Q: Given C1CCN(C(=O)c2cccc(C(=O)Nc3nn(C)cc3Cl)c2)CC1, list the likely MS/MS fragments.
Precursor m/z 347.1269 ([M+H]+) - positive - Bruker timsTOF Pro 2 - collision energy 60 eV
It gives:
strong (>30%): 77.039 105.034 133.029 218.048
medium (5-30%): 91.055 103.055 112.076 146.060 155.061 158.012 171.056 182.072 183.079 198.067 210.067 246.043
weak (<5%): 75.024 142.017 143.061 147.068
